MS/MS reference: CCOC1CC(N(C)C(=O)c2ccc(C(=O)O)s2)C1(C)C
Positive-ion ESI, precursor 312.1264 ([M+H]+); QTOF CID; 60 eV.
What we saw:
77.0395:5[C6H5+] 79.0551:16[C6H7+] 81.0711:13[C6H9+] 82.9961:24[C4H3S+] 110.9905:100[C5H3OS+] 154.9801:53[C6H3O3S+]
CCS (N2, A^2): 172.2
